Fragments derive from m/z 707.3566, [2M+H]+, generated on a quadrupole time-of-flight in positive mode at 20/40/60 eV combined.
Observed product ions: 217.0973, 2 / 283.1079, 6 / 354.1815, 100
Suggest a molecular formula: C20H23N3O3
Peak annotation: 354.1815 C20H24N3O3+; 283.1079 C16H15N2O3+
Which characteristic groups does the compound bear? amide; benzene ring; pyrrolidine
Proposed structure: O=C(Nc1ccc(C(=O)N2CCCC2)cc1)c1noc2c1CCCCC2
